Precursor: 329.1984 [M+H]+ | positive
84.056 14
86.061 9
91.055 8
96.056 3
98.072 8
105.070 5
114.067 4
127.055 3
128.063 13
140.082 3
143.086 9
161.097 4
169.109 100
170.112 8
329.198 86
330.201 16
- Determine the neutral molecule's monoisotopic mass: 328.1899
- Proposed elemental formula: C18H24N4O2
- Elemental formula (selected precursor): C18H25N4O2+
- Major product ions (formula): 169.109 C7H13N4O+, 143.086 C11H11+, 128.063 C10H8+, 105.070 C8H9+, 98.072 C4H8N3+, 91.055 C7H7+, 86.061 C4H8NO+, 84.056 C3H6N3+
- Top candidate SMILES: CC(CCC(=O)N1CCOC(c2nncn2C)C1)c1ccccc1
- Instrument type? Bruker timsTOF Pro 2
- Which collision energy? 20/40/60 eV combined
- Collision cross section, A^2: 174.0
